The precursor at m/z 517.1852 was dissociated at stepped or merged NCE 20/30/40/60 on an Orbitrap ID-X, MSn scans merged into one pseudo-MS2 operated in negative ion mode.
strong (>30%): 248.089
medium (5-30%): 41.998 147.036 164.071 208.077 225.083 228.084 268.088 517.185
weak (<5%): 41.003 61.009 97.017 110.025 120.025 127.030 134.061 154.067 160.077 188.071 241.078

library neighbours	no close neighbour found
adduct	[M-H]-
formula	C26H26F4N4O3
precursor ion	C26H25F4N4O3-
groups	amide, lactam, benzene ring, trifluoromethyl, aryl fluoride
smiles	NC(=O)C(CC1CC1)C(CCC(F)(F)F)C(=O)NC1N=C(c2ccccc2)c2cccc(F)c2NC1=O
